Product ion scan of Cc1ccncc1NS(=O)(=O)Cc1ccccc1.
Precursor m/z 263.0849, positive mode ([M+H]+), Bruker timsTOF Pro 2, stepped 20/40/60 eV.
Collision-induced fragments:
79.042:5[C5H5N+] 80.050:29[C5H6N+] 91.054:71[C7H7+] 107.061:13[C6H7N2+] 108.069:100[C6H8N2+] 155.028:7[C6H7N2OS+] 199.124:72 263.085:27[C13H15N2O2S+]
CCS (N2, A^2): 155.9
